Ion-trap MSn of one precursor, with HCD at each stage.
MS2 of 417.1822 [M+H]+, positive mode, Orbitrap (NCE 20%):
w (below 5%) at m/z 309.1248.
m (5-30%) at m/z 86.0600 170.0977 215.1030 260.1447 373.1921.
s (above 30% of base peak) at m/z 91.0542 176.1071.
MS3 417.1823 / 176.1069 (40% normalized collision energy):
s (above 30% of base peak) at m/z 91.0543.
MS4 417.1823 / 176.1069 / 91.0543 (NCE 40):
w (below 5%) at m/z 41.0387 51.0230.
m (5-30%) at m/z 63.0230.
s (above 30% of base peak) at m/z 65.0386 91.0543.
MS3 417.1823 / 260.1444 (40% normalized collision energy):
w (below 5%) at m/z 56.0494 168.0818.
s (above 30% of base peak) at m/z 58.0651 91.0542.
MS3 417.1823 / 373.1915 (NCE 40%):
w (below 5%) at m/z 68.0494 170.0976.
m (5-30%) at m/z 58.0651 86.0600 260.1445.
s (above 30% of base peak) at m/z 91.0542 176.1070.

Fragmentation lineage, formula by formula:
C22H26FN2O5+, minus C11H12FNO4 gives C11H14NO+, minus C4H7NO gives C7H7+
C22H26FN2O5+, minus CO2 gives C21H26FN2O3+
From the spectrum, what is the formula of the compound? C22H25FN2O5
Q: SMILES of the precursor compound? c1ccccc1COC(=O)N1CC(O)CC1C(=O)N(C)CCOc1ccccc1F
